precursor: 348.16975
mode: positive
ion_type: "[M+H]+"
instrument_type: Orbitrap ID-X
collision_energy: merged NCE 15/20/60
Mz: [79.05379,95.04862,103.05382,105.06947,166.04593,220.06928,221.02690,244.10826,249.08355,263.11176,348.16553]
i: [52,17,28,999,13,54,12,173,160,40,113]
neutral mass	347.1634
precursor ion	C21H22N3O2+
fragments	244.10826 C13H14N3O2+; 105.06947 C8H9+; 79.05379 C6H7+
formula	C21H21N3O2
rdbe	13
groups	amide, benzene ring
smiles	O=C(NC(C)c1ccccc1)c1ccc(=O)n(Cc2ccc(C)cc2)n1
